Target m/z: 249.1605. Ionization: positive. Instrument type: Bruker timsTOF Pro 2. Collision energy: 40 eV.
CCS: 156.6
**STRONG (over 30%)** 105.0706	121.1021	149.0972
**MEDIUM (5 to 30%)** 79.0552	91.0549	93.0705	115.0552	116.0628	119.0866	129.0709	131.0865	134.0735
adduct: [M+H]+
formula: C14H20N2O2
groups: phenol, urea, benzene ring
smiles: C=CCNC(=O)NCCc1cc(C)c(O)c(C)c1
